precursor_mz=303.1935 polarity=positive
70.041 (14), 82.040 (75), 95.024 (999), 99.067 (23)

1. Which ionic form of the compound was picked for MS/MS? [M+H]+
2. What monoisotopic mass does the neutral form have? 302.1855
3. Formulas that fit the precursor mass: C7H24ClFN10 (+1.4 ppm), C17H25F3O (+1.6 ppm), C15H22N6O (+2.4 ppm), C10H22F4N6 (+6.7 ppm), C14H26N2O5 (+6.8 ppm); 16 CHNOPSFCl formulas within 10 ppm
4. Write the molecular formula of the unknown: C15H22N6O
5. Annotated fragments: 95.024 C4H3N2O+, 82.040 C3H4N3+
6. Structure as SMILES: CC(C)n1ncnc1CNC(=O)c1ccnn1C1CCCC1
7. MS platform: Bruker timsTOF Pro 2
8. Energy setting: 60 eV
9. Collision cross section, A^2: 180.1
